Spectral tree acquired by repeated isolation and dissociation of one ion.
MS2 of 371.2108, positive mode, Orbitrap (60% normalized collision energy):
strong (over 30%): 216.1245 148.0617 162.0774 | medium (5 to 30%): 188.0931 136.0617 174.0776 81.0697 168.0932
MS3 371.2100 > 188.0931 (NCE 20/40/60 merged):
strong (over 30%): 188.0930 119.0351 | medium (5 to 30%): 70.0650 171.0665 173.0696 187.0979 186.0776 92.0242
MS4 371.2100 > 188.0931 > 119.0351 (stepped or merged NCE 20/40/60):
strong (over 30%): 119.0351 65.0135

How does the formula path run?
C18H24FN8+ -(C9H14FN3)-> C9H10N5+ -(C4H7N)-> C5H3N4+
1. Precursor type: [M+H]+
2. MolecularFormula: C18H23FN8
3. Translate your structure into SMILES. CCc1ncnc(N(C)CC2CCN(c3ncnc4nc[nH]c34)CC2)c1F
4. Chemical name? 6-ethyl-5-fluoro-N-methyl-N-{[1-(9H-purin-6-yl)piperidin-4-yl]methyl}pyrimidin-4-amine
